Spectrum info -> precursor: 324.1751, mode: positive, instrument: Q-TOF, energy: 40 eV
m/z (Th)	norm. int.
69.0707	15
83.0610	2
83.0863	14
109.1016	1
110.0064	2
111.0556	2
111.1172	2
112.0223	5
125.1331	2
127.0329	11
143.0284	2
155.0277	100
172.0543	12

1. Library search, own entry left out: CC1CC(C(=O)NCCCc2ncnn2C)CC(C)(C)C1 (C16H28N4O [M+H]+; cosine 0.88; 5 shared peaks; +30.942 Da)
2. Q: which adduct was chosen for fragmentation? [M+H]+
3. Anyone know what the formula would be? C16H25N3O2S
4. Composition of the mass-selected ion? C16H26N3O2S+
5. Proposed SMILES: CC1(C)CCCC(CC(=O)NCc2nc(C)c(C(N)=O)s2)C1
